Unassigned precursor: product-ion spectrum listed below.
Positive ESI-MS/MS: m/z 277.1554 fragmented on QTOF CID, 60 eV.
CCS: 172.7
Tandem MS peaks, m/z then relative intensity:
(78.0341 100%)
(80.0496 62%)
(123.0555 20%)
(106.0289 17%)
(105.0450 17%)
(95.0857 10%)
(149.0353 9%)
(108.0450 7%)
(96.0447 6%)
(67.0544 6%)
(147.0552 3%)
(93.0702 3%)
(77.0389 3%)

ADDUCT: [M+H]+
FORMULA: C15H20N2O3
GROUPS: ester; amide; methoxy; pyridine
SMILES: COC(=O)C1CCCCCC1NC(=O)c1cccnc1
NAME: methyl 2-(pyridine-3-amido)cycloheptane-1-carboxylate
